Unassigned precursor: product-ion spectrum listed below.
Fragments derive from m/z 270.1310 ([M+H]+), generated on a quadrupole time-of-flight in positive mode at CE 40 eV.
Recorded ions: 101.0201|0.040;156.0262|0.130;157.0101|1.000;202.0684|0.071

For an [M+H]+ ion, the uncharged species has mass 270.1310 - 1.0073 = 269.1237 Da.
Formula: C14H17F2NO2, +3.7 ppm, RDBE 6 (one of 18 candidates at 10 ppm).
Fragment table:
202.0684 C9H10F2NO2+, loss of C5H8
157.0101 C7H3F2O2+, loss of C7H15N
156.0262 C7H4F2NO+, loss of C7H14O
101.0201 C5H3F2+, loss of C9H15NO2
Record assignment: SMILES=CCN(C(=O)c1c(O)cc(F)cc1F)C1CCCC1; formula=C14H17F2NO2
